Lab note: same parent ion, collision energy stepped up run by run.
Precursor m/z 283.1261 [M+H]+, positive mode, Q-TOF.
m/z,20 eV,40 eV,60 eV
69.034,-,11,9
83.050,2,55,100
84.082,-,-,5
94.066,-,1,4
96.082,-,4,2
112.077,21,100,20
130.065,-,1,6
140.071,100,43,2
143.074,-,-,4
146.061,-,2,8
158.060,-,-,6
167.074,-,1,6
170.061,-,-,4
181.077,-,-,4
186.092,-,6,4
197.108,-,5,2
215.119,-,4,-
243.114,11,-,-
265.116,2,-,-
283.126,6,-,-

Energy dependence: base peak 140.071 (C7H10NO2+) at low CE -> 83.050 (C5H7O+) at high CE.
Question: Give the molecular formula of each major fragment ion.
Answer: 243.114 C14H15N2O2+; 140.071 C7H10NO2+; 112.077 C6H10NO+; 83.050 C5H7O+; 69.034 C4H5O+
Question: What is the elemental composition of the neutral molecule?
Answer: C14H16F2N2O2
Question: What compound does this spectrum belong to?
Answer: N-[2-(difluoromethyl)phenyl]-4-methyl-2-oxopiperidine-4-carboxamide
Question: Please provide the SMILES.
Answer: CC1(C(=O)Nc2ccccc2C(F)F)CCNC(=O)C1
